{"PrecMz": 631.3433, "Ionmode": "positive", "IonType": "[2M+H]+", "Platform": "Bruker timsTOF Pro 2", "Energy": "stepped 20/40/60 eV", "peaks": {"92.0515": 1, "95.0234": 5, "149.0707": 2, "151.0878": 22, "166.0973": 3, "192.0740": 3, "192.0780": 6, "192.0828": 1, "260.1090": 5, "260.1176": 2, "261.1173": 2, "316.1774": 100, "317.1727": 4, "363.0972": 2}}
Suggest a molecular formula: C16H21N5O2
What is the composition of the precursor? C32H43N10O4+
double_bond_equivalents: 9
Structure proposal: c1nn(CC(C)C)cc1C(=O)N1CCc2c(ncn(C)c2=O)C1
Which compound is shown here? 3-methyl-7-[1-(2-methylpropyl)-1H-pyrazole-4-carbonyl]-3H,4H,5H,6H,7H,8H-pyrido[3,4-d]pyrimidin-4-one
